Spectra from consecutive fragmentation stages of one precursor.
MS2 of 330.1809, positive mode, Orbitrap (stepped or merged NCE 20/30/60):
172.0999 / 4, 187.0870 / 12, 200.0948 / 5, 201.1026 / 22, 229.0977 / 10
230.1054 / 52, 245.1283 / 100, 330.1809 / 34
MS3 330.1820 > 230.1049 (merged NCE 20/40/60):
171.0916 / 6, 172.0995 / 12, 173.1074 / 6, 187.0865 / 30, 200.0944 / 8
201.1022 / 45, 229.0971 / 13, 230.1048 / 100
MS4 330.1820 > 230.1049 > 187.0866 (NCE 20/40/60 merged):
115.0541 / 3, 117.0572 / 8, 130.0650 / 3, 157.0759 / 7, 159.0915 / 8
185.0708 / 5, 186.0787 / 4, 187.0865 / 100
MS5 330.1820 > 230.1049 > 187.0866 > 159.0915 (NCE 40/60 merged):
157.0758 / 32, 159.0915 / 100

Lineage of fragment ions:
C18H24N3O3+ -(C5H10NO)-> C13H14N2O2+ -(C2H3O)-> C11H11N2O+ -(CO)-> C10H11N2+
{"adduct": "[M+H]+", "formula": "C18H23N3O3", "smiles": "COc1cc(OC)c2nc(C)c3c(c2c1)CN(C(=O)NC(C)C)C3"}
